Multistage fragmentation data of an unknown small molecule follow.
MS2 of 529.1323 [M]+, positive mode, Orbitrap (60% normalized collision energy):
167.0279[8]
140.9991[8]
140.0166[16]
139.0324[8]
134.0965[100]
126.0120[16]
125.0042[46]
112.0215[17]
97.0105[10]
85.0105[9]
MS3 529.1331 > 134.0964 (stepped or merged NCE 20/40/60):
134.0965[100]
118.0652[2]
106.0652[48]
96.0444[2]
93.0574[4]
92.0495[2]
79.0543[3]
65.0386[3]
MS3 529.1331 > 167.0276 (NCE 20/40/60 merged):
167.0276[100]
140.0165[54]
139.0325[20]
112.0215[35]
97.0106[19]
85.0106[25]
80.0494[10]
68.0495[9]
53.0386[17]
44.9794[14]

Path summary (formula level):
C23H25N6O5S2+ -(C14H13N5O5S2)-> C9H12N+
C23H25N6O5S2+ -(C16H18N4O4S)-> C7H7N2OS+
FORMULA: C23H25N6O5S2+
SMILES: CON=C(C(=O)NC1C(=O)N2C(C(=O)O)=C(C[n+]3cccc4c3CCCC4)CSC12)c1csc(N)n1
NAME: Cefquinome
